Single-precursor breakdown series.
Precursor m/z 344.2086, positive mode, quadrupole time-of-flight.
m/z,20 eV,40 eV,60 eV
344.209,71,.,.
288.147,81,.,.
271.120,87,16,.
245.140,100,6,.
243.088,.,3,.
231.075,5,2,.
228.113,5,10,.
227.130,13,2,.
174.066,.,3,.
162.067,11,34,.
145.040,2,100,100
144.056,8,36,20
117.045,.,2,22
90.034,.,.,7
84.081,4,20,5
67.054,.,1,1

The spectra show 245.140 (C13H17N4O+) as the strongest signal at low energy, with 145.040 (C8H5N2O+) taking its place at high energy.
Adduct:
[M+H]+
Fragment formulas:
288.147 C14H18N5O2+, 271.120 C14H15N4O2+, 245.140 C13H17N4O+, 227.130 C13H15N4+, 162.067 C8H8N3O+, 145.040 C8H5N2O+, 144.056 C8H6N3+, 117.045 C7H5N2+
What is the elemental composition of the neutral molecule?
C18H25N5O2
Annotated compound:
N-tert-butyl-4-{imidazo[1,2-a]pyridine-2-amido}piperidine-1-carboxamide
Tentative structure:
CC(C)(C)NC(=O)N1CCC(NC(=O)c2cn3ccccc3n2)CC1
